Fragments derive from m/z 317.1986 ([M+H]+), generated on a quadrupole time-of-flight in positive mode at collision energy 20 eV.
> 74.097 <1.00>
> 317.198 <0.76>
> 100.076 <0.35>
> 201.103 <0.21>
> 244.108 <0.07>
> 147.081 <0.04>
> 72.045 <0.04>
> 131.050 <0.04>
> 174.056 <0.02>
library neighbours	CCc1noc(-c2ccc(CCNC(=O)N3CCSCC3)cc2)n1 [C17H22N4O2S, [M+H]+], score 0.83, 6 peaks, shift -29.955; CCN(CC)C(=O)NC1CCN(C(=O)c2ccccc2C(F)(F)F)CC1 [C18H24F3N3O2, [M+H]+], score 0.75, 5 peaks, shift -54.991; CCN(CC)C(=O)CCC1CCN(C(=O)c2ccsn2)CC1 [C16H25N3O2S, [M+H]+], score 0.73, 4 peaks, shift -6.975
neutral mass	316.1899
formula	C17H24N4O2
fragments	201.103 C12H13N2O+, 100.076 C5H10NO+, 74.097 C4H12N+
smiles	CCc1noc(-c2ccc(CCNC(=O)N(CC)CC)cc2)n1
